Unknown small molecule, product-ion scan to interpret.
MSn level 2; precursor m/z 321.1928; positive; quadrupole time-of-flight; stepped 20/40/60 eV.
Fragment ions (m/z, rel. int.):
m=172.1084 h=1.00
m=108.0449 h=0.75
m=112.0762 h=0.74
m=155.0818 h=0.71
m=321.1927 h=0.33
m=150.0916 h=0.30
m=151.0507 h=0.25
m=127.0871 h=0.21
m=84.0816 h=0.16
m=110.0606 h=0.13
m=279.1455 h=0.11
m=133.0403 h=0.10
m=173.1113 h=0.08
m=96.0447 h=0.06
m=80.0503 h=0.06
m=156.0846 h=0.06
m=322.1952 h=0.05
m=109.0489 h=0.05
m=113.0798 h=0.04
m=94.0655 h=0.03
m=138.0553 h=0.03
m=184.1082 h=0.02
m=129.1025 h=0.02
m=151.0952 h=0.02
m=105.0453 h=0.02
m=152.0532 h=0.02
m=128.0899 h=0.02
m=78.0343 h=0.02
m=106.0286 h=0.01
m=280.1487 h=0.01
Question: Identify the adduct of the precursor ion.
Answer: [M+H]+
Question: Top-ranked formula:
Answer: C16H24N4O3
Question: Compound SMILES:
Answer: CC(C)Oc1ccc(CNC(=O)N2CCC(C(N)=O)CC2)cn1
